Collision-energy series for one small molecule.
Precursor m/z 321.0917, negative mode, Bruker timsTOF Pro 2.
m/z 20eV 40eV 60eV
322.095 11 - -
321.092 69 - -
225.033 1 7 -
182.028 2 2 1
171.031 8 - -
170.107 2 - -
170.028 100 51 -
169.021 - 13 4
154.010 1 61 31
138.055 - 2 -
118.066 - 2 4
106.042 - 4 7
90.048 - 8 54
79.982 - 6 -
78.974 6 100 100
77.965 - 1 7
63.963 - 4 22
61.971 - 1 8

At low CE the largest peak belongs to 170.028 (C7H8NO2S-); by high CE, 78.974 (HNO2S-) is largest.
Identify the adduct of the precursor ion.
[M-H]-
Base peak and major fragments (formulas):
170.028 C7H8NO2S-, 169.021 C7H7NO2S-, 154.010 C7H6O2S-, 90.048 C7H6-, 78.974 HNO2S-, 63.963 O2S-
Give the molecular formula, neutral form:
C15H18N2O4S
Chemical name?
2,5-dimethyl-N-[2-(4-sulfamoylphenyl)ethyl]furan-3-carboxamide
Best-matching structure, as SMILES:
c1cc(CCNC(=O)c2cc(C)oc2C)ccc1S(N)(=O)=O
